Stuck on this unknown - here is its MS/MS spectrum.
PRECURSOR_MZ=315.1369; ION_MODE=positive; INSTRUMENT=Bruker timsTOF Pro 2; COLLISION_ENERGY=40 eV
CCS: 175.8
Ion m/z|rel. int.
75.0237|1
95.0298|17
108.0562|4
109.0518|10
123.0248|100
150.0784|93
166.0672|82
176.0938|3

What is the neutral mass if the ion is [M+H]+? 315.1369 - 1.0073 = 314.1296 Da.
My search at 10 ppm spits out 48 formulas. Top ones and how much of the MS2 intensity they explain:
C15H15FN6O +1.5 ppm, 100%
C12H16F2N6O2 -2.1 ppm, 100%
C14H19FN2O5 +5.8 ppm, 100%
Explained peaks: C15H15FN6O ties C12H16F2N6O2. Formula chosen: C15H15FN6O (+1.5 ppm, RDBE 11).
Peak-by-peak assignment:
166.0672 C9H9FNO+, loss of C6H7N5
123.0248 C7H4FO+, loss of C8H12N6
95.0298 C6H4F+, loss of C9H12N6O
For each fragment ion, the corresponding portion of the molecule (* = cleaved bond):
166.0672 *CCNC(=O)c1cccc(F)c1
123.0248 *C(=O)c1cccc(F)c1
95.0298 *c1cccc(F)c1
The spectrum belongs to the C15H15FN6O compound Cc1cc(NCCNC(=O)c2cccc(F)c2)n2ncnc2n1.
